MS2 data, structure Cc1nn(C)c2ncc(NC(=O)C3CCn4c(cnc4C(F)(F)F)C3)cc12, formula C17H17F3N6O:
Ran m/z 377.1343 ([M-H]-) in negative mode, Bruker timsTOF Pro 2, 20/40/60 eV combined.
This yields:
105.034 ... 47, 146.060 ... 157, 148.025 ... 144, 161.084 ... 271, 187.049 ... 71, 189.065 ... 107,
215.044 ... 167, 377.135 ... 1000
CCS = 191.7
